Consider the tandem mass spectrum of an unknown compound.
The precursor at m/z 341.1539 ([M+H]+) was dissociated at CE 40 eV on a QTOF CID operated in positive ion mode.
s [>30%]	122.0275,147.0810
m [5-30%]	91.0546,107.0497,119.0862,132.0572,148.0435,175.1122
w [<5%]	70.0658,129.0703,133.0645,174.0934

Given [M+H]+, one obtains M = 341.1539 - 1.0073 = 340.1466 Da.
Elemental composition C16H24N2O4S (+2.8 ppm, RDBE 6), picked from 61 formulas within 10 ppm.
Main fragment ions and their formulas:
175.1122 C12H15O+, loss of C4H10N2O3S
147.0810 C10H11O+, loss of C6H14N2O3S
122.0275 C3H8NO2S+, loss of C13H17NO2
119.0862 C9H11+, loss of C7H14N2O4S
107.0497 C7H7O+, loss of C9H18N2O3S
So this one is N-{2-[2-(4-ethoxyphenyl)pyrrolidin-1-yl]-2-oxoethyl}-N-methylmethanesulfonamide, C16H24N2O4S, with SMILES C(C)Oc1ccc(C2CCCN2C(=O)CN(C)S(C)(=O)=O)cc1.
